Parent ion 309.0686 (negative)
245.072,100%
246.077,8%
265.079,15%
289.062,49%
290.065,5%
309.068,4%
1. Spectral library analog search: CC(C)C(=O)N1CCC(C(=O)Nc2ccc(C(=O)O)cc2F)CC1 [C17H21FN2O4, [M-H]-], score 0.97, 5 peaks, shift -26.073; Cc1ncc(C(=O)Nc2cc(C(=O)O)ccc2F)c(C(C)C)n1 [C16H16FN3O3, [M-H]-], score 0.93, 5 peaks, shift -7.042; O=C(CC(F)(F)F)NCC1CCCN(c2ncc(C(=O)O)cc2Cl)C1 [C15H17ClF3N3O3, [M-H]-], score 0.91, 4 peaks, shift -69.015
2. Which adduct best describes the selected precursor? [M-H]-
3. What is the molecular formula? C17H11FN2O3
4. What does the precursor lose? FH (hydrogen fluoride) to 289.062, CO2 (carbon dioxide) to 265.079
5. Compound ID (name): 4-fluoro-3-(quinoline-6-amido)benzoic acid
6. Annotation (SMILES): O=C(O)c1ccc(F)c(NC(=O)c2ccc3ncccc3c2)c1
7. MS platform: Bruker timsTOF Pro 2
8. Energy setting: 20 eV
9. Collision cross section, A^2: 242.5
